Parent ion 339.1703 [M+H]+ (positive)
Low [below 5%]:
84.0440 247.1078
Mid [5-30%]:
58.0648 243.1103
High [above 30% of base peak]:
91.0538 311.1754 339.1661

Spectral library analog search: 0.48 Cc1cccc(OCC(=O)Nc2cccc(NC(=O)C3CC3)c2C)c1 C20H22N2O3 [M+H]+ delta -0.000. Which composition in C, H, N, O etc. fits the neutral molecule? C20H22N2O3. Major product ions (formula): 311.1754 C19H23N2O2+; 247.1078 C13H15N2O3+; 91.0538 C7H7+; 84.0440 C4H6NO+; 58.0648 C3H8N+. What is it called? 3-[benzyl(methyl)amino]-1-(4-ethoxyphenyl)pyrrolidine-2,5-dione. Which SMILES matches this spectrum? O=C1CC(N(C)Cc2ccccc2)C(=O)N1c1ccc(OCC)cc1. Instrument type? Orbitrap ID-X. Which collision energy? 20% (normalized).
